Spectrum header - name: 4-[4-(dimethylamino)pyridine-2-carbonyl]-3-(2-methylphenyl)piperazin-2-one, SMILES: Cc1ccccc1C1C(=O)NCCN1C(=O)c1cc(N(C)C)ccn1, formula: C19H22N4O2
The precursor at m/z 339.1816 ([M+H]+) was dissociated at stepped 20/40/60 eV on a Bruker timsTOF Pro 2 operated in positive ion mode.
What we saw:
strong (>30%): 121.0765 [C7H9N2+] 192.1136 [C10H14N3O+] 339.1821 [C19H23N4O2+]
medium (5-30%): 94.0655 103.0548 [C8H7+] 105.0702 [C8H9+] 106.0530 [C6H6N2+] 148.0875 [C8H10N3+] 189.1139 [C10H13N4+] 191.1294 [C10H15N4+] 247.1189 [C12H15N4O2+] 311.1867 [C18H23N4O+]
weak (<5%): 149.0711 [C8H9N2O+] 173.0827 [C9H9N4+] 207.1242 [C10H15N4O+]
Ion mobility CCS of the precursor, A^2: 178.2
